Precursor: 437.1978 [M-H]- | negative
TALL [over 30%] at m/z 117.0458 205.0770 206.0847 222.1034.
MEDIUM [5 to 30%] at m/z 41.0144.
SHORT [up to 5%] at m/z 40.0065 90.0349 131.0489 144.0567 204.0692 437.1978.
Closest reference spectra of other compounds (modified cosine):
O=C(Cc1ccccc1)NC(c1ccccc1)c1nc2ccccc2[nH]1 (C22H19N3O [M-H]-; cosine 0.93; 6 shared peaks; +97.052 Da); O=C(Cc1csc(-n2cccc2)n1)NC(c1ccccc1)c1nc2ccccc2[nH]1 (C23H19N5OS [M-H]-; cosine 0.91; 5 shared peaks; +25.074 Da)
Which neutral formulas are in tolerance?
C27H26N4O2 (-1.1 ppm), C20H31F4N2O2P (-1.9 ppm), C18H31F5O6 (+2.3 ppm), C22H29F3N4S (-3.3 ppm), C24H27FN4O3 (-3.7 ppm); 73 CHNOPSFCl formulas within 5 ppm
Formula:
C27H26N4O2
Write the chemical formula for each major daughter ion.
222.1034 C14H12N3-, 206.0847 C14H10N2-, 205.0770 C14H9N2-, 204.0692 C14H8N2-, 117.0458 C7H5N2-
What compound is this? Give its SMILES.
COCCn1cc(CC(=O)NC(c2ccccc2)c2nc3ccccc3[nH]2)c2ccccc21
Give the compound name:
N-[1H-benzimidazol-2-yl(phenyl)methyl]-2-[1-(2-methoxyethyl)-1H-indol-3-yl]acetamide
Which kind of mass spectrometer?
Orbitrap ID-X, MSn scans merged into one pseudo-MS2
Collision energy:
NCE 20/40/45/60 merged
